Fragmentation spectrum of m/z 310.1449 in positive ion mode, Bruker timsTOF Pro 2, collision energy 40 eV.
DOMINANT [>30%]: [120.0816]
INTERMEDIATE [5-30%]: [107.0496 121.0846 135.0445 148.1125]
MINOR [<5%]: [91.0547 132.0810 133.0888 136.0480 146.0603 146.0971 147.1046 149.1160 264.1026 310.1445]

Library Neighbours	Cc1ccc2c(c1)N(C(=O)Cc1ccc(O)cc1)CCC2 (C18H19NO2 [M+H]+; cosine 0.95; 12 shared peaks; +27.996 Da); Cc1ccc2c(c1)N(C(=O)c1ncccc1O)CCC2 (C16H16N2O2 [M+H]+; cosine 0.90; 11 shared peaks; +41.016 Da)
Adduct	[M+H]+
Candidate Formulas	C12H19N7OS (+1.4 ppm), C11H21ClFN5O2 (+2.7 ppm), C19H19NO3 (+3.7 ppm), C14H28ClNS2 (+7.9 ppm); 29 CHNOPSFCl formulas within 10 ppm
Formula	C19H19NO3
Diagnostic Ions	91.0547 = benzyl/tropylium
Smiles	Cc1ccc2c(c1)N(C(=O)Cc1ccc(C(=O)O)cc1)CCC2
